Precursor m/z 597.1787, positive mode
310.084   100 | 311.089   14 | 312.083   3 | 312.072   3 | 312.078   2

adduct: [2M+Na]+
formula: C11H17N3O4S
instrument: Bruker timsTOF Pro 2
collision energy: 20 eV
ccs: 241.8
